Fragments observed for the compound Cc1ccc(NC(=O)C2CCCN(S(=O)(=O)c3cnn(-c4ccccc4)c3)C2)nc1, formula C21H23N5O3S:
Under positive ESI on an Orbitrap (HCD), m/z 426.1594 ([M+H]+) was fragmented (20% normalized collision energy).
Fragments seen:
[426.1593,1.00][C21H24N5O3S+] [109.0756,0.68][C6H9N2+] [290.0960,0.20][C14H16N3O2S+] [318.0909,0.08][C15H16N3O3S+] [238.1336,0.02]
